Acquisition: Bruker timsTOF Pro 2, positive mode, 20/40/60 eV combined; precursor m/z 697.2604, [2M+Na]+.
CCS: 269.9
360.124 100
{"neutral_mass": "337.1348", "formula": "C17H23NO4S", "precursor_ion": "C34H46N2NaO8S2+", "fragments": "360.124 C17H23NNaO4S+"}
